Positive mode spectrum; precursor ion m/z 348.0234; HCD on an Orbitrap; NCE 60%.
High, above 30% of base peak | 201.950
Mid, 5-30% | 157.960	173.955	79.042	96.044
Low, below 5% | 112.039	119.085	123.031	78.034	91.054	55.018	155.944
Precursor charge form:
[M+H]+
What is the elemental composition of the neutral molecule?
C16H14BrNO3
Which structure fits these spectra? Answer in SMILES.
Cc1ccc(C(=O)C(C)OC(=O)c2ccc(Br)cn2)cc1
